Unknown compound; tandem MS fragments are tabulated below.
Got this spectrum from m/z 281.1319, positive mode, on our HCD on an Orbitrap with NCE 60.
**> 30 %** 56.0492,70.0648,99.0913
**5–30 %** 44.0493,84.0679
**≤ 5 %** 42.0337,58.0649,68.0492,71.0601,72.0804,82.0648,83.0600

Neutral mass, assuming [M+H]+: 281.1319 - 1.0073 = 280.1246 Da.
Mass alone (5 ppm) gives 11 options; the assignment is C12H14F2N6, error -0.6 ppm, RDBE 8.
Product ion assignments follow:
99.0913 C5H11N2+, loss of C7H4F2N4
84.0679 C4H8N2+, loss of C8H7F2N4
70.0648 C4H8N+, loss of C8H7F2N5
56.0492 C3H6N+, loss of C9H9F2N5
44.0493 C2H6N+, loss of C10H9F2N5
42.0337 C2H4N+, loss of C10H11F2N5
Structure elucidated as Fc1ccc(-n2nnnc2CN2CCNCC2)cc1F; its formula is C12H14F2N6.
